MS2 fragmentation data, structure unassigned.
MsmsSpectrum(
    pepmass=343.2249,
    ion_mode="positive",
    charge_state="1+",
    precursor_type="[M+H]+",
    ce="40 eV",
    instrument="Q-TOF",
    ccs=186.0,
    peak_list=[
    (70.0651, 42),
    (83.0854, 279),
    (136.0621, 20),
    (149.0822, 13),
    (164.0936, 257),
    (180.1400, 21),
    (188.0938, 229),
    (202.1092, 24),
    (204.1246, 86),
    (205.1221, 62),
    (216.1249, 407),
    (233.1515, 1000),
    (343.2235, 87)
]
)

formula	C18H26N6O
smiles	CCn1cnc2c(NC3CCN(C(=O)C4CCCCC4)C3)ncnc21
